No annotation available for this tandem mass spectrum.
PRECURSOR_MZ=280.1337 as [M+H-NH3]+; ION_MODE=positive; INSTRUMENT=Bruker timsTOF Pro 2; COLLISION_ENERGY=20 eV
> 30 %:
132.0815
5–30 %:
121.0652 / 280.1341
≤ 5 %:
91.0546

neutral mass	296.1525
precursor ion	C18H18NO2+
fragments	132.0815 C9H10N+, 121.0652 C8H9O+, 91.0546 C7H7+
formula	C18H20N2O2
rdbe	10
name	N-[(1R,2R)-1-amino-2,3-dihydro-1H-inden-2-yl]-2-(2-methoxyphenyl)acetamide
smiles	COc1ccccc1CC(=O)NC1Cc2ccccc2C1N
